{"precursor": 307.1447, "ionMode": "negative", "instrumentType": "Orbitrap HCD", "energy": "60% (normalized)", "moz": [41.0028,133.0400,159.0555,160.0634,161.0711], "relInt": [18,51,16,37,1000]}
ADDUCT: [M-H]-
FORMULA: C19H20N2O2
GROUPS: amide; lactam; benzene ring
SMILES: C(CCc1ccccc1)C(=O)Nc1ccc2c(c1)CCC(=O)N2
NAME: N-(2-oxo-1,2,3,4-tetrahydroquinolin-6-yl)-4-phenylbutanamide
